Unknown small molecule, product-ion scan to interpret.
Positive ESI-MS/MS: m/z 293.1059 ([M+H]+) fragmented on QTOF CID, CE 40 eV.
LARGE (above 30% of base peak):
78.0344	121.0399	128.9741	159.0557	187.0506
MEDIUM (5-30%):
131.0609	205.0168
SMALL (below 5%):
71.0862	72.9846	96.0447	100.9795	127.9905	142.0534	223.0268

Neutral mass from [M+H]+: 293.1059 - 1.0073 = 292.0986 Da.
Formula: C15H17ClN2O2, +2.6 ppm, RDBE 8 (one of 41 candidates at 10 ppm).
Taking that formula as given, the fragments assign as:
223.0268 C10H8ClN2O2+, loss of C5H10
205.0168 C10H6ClN2O+, loss of C5H12O
187.0506 C10H7N2O2+, loss of C5H11Cl
159.0557 C9H7N2O+, loss of C6H11ClO
128.9741 C5H2ClO2+, loss of C10H16N2
121.0399 C6H5N2O+, loss of C9H13ClO
78.0344 C5H4N+, loss of C10H14ClNO2
72.9846 C3H2Cl+, loss of C12H16N2O2
71.0862 C5H11+, loss of C10H7ClN2O2
Candidate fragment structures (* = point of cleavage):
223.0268 *N(C(=O)c1ccc(Cl)o1)c1ccccn1
187.0506 *c1ccc(C(=O)N(*)c2ccccn2)o1
128.9741 *C(=O)c1ccc(Cl)o1
121.0399 *C(=O)N(*)c1ccccn1
Best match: 5-chloro-N-(2,2-dimethylpropyl)-N-(pyridin-2-yl)furan-2-carboxamide (C15H17ClN2O2), SMILES CC(C)(C)CN(C(=O)c1ccc(Cl)o1)c1ccccn1
